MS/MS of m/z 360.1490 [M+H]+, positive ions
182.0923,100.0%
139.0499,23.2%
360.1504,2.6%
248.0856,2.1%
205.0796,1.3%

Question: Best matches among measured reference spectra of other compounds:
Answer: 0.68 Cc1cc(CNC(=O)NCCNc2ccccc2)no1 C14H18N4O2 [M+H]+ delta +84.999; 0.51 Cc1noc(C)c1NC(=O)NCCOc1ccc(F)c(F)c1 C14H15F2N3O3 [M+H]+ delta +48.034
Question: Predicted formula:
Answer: C17H21N5O2S
Question: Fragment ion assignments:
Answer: 182.0923 C8H12N3O2+; 139.0499 C6H7N2O2+
Question: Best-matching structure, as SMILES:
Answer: COc1nn(C)cc1C(=O)NCCn1nc(C)c(-c2cccs2)c1C
Question: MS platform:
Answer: Orbitrap ID-X
Question: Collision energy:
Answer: NCE 30%
